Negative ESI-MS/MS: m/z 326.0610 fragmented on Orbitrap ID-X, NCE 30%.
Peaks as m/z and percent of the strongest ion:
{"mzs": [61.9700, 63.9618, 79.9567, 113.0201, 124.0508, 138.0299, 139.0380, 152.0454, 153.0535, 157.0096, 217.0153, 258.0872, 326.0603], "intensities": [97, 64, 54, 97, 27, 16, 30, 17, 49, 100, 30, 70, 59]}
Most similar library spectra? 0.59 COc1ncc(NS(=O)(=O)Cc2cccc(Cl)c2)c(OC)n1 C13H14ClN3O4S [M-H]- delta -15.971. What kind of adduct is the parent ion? [M-H]-. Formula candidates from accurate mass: C13H14FN3O4S (-1.9 ppm), C21H10FNO2 (-3.9 ppm), C17H6FN7 (+4.3 ppm); 42 CHNOPSFCl formulas within 5 ppm. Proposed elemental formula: C13H14FN3O4S. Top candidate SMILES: COc1ncc(NS(=O)(=O)Cc2ccccc2F)c(OC)n1. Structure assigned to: N-(2,4-dimethoxypyrimidin-5-yl)-1-(2-fluorophenyl)methanesulfonamide.
